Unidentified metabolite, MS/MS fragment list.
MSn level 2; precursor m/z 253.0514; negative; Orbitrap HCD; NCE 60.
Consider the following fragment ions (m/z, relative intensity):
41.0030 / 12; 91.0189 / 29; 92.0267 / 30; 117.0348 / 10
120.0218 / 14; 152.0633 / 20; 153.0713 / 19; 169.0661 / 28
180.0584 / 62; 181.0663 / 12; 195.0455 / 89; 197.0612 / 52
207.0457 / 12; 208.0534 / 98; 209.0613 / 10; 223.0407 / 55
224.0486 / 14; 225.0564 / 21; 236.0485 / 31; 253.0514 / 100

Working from [M-H]-: M = 253.0514 + 1.0073 = 254.0587 Da.
Accurate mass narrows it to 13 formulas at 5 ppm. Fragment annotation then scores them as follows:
C7H12ClFN4O3 +1.9 ppm, 92%
C6H12FN4O4P +2.6 ppm, 100%
C15H10O4 +3.0 ppm, 100%
C13H12F2OS +3.9 ppm, 55%
Candidate C15H10O4 preferred (+3.0 ppm, RDBE 11); candidates such as C6H12FN4O4P achieve the same coverage only with more heteroatom kinds.
Main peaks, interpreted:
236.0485 C15H8O3-, loss of HO
225.0564 C14H9O3-, loss of carbon monoxide (CO)
209.0613 C14H9O2-, loss of CO2
208.0534 C14H8O2-, loss of CHO2
207.0457 C14H7O2-, loss of CH2O2
The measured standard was 3,7-dihydroxyflavone (C15H10O4), SMILES o1c(-c2ccccc2)c(O)c(=O)c2ccc(O)cc12.
What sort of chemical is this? Flavonoids
